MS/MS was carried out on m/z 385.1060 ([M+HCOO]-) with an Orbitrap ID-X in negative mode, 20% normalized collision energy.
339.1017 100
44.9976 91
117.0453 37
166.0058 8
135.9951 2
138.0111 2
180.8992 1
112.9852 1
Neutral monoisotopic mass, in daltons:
340.1091
Possible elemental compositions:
C10H20F4N2O4S (-0.6 ppm), C9H21N6O4PS (-1.4 ppm), C11H21F5N2S2 (+3.4 ppm), C18H17ClN4O (-3.8 ppm); 43 CHNOPSFCl formulas within 5 ppm
Give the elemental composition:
C18H17ClN4O
Which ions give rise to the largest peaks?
339.1017 C18H16ClN4O-, 166.0058 C8H5ClNO-, 117.0453 C7H5N2-
Report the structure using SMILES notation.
O=C(NCc1ccc(Cl)cc1)N1CC(n2cnc3ccccc32)C1
